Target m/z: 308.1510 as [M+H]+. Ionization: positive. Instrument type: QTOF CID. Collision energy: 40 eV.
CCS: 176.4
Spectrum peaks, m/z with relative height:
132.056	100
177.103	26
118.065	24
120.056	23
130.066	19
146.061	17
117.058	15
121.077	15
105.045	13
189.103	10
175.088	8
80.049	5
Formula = C17H17N5O
Smiles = CN1C(=O)CC(CNc2ccncc2C#N)C1c1cccnc1
Name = 4-({[(2R,3S)-1-methyl-5-oxo-2-(pyridin-3-yl)pyrrolidin-3-yl]methyl}amino)pyridine-3-carbonitrile
